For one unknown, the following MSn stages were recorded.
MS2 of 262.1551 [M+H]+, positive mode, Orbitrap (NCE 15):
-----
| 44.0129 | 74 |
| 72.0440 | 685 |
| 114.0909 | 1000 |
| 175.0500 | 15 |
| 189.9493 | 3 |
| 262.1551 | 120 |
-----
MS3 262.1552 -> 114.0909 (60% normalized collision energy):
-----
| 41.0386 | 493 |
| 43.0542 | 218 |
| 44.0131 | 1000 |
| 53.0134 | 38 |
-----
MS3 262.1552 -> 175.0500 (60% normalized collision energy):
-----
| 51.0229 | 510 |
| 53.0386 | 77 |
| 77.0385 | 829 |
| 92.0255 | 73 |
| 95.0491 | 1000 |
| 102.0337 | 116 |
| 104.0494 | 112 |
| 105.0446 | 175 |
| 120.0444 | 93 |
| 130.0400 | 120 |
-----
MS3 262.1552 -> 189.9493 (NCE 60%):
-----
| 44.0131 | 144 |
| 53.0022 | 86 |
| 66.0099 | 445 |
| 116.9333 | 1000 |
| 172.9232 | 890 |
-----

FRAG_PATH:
C14H20N3O2+ -(C8H8N2O)-> C6H12NO+
C14H20N3O2+ -(C5H13N)-> C9H7N2O2+
FORMULA: C14H19N3O2
SMILES: CC(C)N(CC)C(=O)NCc1noc2ccccc12
